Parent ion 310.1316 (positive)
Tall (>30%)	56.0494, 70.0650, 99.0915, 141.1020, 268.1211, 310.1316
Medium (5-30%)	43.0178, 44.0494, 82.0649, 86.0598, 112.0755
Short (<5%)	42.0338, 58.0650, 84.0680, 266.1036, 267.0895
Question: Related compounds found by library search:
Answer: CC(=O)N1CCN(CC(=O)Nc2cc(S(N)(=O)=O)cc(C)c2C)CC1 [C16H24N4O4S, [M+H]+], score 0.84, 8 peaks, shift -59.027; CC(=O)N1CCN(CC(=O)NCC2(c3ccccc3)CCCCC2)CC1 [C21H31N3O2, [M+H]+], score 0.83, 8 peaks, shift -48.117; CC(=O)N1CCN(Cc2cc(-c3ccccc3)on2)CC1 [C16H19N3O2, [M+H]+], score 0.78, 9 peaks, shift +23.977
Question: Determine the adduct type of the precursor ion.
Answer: [M+H]+
Question: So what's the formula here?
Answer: C15H20ClN3O2
Question: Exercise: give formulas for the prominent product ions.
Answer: 268.1211 C13H19ClN3O+, 141.1020 C7H13N2O+, 112.0755 C6H10NO+, 99.0915 C5H11N2+, 86.0598 C4H8NO+, 70.0650 C4H8N+, 56.0494 C3H6N+, 43.0178 C2H3O+
Question: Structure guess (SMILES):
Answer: c1cc(Cl)cc(NC(=O)CN2CCN(C(C)=O)CC2)c1C
Question: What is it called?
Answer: 2-(4-acetylpiperazin-1-yl)-N-(5-chloro-2-methylphenyl)acetamide
Question: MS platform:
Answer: Orbitrap ID-X, MSn scans merged into one pseudo-MS2
Question: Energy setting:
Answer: NCE 15/20/30/40/60 merged
